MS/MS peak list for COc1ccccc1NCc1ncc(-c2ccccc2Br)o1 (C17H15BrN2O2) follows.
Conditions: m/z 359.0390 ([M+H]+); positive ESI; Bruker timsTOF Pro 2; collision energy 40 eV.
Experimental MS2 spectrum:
180.9655   999; 102.0470   101; 235.9715   65; 136.0767   50; 182.9452   42; 121.0529   22.
CCS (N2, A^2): 175.3
